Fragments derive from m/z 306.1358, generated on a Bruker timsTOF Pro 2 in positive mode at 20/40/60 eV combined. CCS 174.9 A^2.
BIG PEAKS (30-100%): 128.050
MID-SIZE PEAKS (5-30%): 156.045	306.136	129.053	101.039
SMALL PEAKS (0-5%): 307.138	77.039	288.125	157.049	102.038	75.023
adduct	[M+H]+
neutral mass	305.1277
fragments	156.045 C10H6NO+; 128.050 C9H6N+
formula	C17H15N5O
rdbe	13
name	N-[4-cyano-1-(propan-2-yl)-1H-pyrazol-3-yl]quinoline-2-carboxamide
smiles	CC(C)n1cc(C#N)c(NC(=O)c2ccc3ccccc3n2)n1
